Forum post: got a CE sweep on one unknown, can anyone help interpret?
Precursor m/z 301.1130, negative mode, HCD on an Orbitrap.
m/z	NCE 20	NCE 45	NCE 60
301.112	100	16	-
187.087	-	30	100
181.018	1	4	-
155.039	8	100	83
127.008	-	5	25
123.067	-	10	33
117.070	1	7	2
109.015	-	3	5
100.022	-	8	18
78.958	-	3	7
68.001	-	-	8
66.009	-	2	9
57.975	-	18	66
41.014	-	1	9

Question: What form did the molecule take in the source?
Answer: [M-H]-
Question: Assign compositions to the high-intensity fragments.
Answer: 155.039 C5H7N4S-, 127.008 C3H3N4S-, 123.067 C5H7N4-
Question: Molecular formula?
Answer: C15H18N4OS
Question: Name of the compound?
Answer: 2-phenyl-N-{5H,6H,7H-[1,2,4]triazolo[3,4-b][1,3]thiazin-3-yl}butanamide
Question: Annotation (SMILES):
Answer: CCC(C(=O)Nc1nnc2n1CCCS2)c1ccccc1
